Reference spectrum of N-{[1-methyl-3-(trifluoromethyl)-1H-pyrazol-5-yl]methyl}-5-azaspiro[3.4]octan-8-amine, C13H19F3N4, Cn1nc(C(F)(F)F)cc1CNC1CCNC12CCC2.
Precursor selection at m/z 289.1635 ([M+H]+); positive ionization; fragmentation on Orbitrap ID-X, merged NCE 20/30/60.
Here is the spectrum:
strong, > 30 % | 110.096
medium, 5–30 % | 69.070,81.070,82.065,163.048,289.164
weak, ≤ 5 % | 55.054,67.054,68.049,69.057,79.054,91.054,93.070
